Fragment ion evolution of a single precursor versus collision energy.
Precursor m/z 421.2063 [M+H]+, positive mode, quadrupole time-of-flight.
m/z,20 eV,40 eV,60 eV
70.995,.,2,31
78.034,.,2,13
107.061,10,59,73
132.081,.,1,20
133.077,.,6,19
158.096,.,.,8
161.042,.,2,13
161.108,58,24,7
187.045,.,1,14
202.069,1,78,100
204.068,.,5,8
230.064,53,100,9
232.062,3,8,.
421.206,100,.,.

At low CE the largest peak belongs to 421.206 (C24H29N4OS+); by high CE, 202.069 (C12H12NS+) is largest.
1. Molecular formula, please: C24H28N4OS
2. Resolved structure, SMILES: Cc1ccc(-c2nc(C)c(C(=O)N(C)C3CCN(c4ccccn4)CC3)s2)c(C)c1
